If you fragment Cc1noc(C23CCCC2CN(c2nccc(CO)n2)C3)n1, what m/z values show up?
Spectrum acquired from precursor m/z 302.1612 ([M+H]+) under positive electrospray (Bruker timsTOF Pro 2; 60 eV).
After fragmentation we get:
77.0393|999;79.0547|875 [C6H7+];80.0501|626
81.0706|748 [C6H9+];91.0550|791 [C7H7+];93.0451|853 [C5H5N2+]
138.0668|576 [C6H8N3O+];171.0805|862
Collision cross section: 172.5
